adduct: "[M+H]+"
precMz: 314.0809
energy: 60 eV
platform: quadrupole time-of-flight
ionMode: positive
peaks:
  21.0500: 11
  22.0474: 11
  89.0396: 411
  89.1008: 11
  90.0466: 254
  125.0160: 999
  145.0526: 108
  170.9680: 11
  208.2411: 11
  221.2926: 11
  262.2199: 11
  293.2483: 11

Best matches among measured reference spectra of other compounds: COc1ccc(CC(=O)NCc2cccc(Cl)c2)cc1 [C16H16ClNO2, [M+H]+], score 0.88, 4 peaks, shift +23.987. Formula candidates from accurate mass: C15H12ClN5O (+1.9 ppm), C17H12FNO4 (-4.5 ppm), C7H16ClF4N5S (-4.7 ppm); 61 CHNOPSFCl formulas within 10 ppm. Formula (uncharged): C15H12ClN5O. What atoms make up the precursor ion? C15H13ClN5O+. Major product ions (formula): 125.0160 C7H6Cl+, 90.0466 C7H6+, 89.0396 C7H5+. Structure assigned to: N-[(4-chlorophenyl)methyl]-3-(1H-1,2,3,4-tetrazol-1-yl)benzamide. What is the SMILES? O=C(NCc1ccc(Cl)cc1)c1cccc(-n2cnnn2)c1.
